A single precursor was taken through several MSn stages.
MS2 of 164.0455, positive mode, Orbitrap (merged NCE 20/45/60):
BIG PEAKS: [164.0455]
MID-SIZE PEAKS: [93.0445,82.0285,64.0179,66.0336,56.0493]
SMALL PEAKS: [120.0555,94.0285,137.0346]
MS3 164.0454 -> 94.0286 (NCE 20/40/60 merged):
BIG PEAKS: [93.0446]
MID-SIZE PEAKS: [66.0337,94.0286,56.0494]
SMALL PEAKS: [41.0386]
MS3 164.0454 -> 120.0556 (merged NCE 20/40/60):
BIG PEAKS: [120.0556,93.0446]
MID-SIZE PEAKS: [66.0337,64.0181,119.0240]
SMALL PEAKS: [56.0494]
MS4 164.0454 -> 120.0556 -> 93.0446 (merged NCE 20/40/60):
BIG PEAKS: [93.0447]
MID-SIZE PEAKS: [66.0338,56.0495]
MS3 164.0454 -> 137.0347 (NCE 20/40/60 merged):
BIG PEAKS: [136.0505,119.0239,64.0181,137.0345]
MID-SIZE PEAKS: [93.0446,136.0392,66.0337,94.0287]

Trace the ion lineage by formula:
C7H6N3O2+ -(CO2)-> C6H6N3+ -(CHN)-> C5H5N2+
C7H6N3O2+ -(CHN)-> C6H5N2O2+
Question: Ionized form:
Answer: [M+H]+
Question: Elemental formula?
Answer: C7H5N3O2
Question: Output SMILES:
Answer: O=C(O)c1cccc2nncn12
Question: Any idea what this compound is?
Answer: [1,2,4]TRIAZOLO[4,3-A]PYRIDINE-5-CARBOXYLIC ACID
